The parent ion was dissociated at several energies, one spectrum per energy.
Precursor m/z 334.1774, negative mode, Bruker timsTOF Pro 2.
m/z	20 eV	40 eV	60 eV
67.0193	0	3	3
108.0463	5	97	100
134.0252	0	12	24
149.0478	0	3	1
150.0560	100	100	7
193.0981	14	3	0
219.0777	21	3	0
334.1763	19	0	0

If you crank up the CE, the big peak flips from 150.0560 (C8H8NO2-) to 108.0463 (C6H6NO-).
Question: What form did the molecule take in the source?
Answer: [M-H]-
Question: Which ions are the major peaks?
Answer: 219.0777 C11H11N2O3-; 193.0981 C10H13N2O2-; 150.0560 C8H8NO2-; 134.0252 C7H4NO2-; 108.0463 C6H6NO-
Question: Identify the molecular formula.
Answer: C17H25N3O4
Question: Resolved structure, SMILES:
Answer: CC(=O)Nc1cccc(OCCNC(=O)NC2CCC(O)CC2)c1
Question: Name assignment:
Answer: N-[3-(2-{[(4-hydroxycyclohexyl)carbamoyl]amino}ethoxy)phenyl]acetamide
